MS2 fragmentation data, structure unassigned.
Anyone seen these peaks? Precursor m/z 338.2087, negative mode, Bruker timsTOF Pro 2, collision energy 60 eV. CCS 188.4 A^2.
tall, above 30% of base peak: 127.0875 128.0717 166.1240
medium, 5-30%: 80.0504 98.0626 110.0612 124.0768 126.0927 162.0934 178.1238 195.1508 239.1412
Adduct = [M-H]-
Neutral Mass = 339.2158
Precursor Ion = C17H28N3O4-
Fragments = 166.1240 C10H16NO-, 128.0717 C6H10NO2-, 127.0875 C6H11N2O-, 126.0927 C7H12NO-, 110.0612 C6H8NO-
Formula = C17H29N3O4
Rdbe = 5
Groups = carboxylic acid, amide, urea, piperidine
Smiles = C1CCN(C(=O)NCC(C)C)CC1C(=O)N1CCC(C(=O)O)CC1
Name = 1-{1-[(2-methylpropyl)carbamoyl]piperidine-3-carbonyl}piperidine-4-carboxylic acid
